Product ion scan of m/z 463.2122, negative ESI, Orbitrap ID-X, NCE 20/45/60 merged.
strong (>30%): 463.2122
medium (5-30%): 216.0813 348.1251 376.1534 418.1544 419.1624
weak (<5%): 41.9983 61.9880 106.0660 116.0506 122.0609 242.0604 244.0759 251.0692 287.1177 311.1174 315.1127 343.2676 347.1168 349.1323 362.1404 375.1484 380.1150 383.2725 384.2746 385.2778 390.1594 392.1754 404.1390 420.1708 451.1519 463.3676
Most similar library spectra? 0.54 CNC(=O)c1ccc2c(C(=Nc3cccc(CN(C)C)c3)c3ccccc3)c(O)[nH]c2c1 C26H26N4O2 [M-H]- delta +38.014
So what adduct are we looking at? [M-H]-
Determine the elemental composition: C29H28N4O2
Note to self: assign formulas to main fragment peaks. 419.1624 C27H21N3O2-, 418.1544 C27H20N3O2-, 392.1754 C26H22N3O-, 375.1484 C26H19N2O-, 348.1251 C24H16N2O-
Unsaturation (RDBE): 18
Give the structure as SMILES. CCNC(=O)C#Cc1ccc2c(C(=Nc3ccc(CN(C)C)cc3)c3ccccc3)c(O)[nH]c2c1
